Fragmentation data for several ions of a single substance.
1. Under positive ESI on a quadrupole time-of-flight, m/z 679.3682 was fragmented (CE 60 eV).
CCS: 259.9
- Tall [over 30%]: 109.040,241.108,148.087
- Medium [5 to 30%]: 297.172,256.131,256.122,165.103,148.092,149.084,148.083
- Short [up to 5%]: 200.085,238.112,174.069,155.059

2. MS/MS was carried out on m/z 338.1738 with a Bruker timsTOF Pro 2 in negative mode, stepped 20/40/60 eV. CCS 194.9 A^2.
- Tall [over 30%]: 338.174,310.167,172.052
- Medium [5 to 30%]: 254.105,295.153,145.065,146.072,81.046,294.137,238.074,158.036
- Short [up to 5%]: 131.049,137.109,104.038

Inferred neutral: 339.1805 from 679.3682 as [2M+H]+, 339.1811 from 338.1738 as [M-H]-
1. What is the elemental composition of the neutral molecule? C17H21N7O
2. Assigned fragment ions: from the [M-H]- precursor, 146.072 C8H8N3-, 81.046 C4H5N2-
3. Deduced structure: Cc1nn(C(C)(C)C)cc1C(=O)Nc1cccc(-n2nnnc2C)c1
